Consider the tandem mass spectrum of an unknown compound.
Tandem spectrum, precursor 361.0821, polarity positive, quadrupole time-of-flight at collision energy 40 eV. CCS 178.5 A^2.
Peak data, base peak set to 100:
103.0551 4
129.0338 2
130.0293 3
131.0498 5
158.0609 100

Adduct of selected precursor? [M+H]+
Based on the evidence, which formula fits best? C18H14F2N2O2S
Molecular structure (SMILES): C=C1c2ccccc2C(=O)N1CC(=O)Nc1ccc(SC(F)F)cc1
